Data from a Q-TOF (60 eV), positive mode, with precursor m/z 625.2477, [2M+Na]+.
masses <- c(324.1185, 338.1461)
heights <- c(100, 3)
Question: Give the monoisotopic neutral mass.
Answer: 301.1290
Question: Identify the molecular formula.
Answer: C15H18F3NO2
